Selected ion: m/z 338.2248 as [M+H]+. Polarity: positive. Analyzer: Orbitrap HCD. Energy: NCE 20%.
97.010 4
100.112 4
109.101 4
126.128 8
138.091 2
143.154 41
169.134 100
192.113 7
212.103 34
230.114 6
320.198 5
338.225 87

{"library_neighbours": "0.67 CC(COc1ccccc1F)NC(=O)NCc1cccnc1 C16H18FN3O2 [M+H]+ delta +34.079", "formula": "C18H28FN3O2", "precursor_ion": "C18H29FN3O2+", "fragments": "192.113 C10H14N3O+, 169.134 C9H17N2O+, 143.154 C8H19N2+, 126.128 C8H16N+, 109.101 C8H13+, 100.112 C6H14N+", "name": "3-[(1-ethylpiperidin-2-yl)methyl]-1-[2-(4-fluorophenyl)-3-hydroxypropyl]urea", "smiles": "CCN1CCCCC1CNC(=O)NCC(CO)c1ccc(F)cc1"}
